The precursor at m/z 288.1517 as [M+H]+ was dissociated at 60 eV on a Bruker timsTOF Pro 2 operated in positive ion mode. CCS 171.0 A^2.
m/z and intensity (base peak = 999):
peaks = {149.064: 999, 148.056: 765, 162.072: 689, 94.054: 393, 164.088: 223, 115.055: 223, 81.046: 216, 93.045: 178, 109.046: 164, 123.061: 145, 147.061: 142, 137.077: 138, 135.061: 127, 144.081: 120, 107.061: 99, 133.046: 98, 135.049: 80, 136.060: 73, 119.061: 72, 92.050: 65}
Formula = C16H18FN3O
Smiles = O1CCN(Cc2ncccn2)CC1c1ccc(F)c(C)c1
Name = 2-(4-fluoro-3-methylphenyl)-4-[(pyrimidin-2-yl)methyl]morpholine
